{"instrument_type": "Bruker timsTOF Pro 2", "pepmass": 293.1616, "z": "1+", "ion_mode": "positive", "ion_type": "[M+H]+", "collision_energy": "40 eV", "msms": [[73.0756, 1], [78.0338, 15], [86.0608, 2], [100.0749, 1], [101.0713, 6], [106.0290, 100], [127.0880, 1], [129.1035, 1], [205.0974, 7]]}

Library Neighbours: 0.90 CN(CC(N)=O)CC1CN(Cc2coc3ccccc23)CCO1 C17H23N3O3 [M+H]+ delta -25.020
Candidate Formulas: C14H20N4O3 (+2.7 ppm), C12H22F2N4S (+3.4 ppm), C12H17FN8 (-5.8 ppm); 15 CHNOPSFCl formulas within 10 ppm
Formula: C14H20N4O3
Fragments: 205.0974 C11H13N2O2+, 106.0290 C6H4NO+, 101.0713 C4H9N2O+, 78.0338 C5H4N+
Smiles: c1(C#N)ccc(CN2CCOC(CN(C)CC(N)=O)C2)o1
